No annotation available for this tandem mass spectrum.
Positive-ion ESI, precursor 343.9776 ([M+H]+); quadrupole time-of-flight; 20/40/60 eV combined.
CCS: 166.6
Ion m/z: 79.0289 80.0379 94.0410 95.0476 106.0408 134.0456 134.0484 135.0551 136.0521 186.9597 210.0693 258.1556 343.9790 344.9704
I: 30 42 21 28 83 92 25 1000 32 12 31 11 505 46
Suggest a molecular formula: C11H7Cl2N5O2S. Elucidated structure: O=S(=O)(Nc1nc2ncccn2n1)c1c(Cl)cccc1Cl.
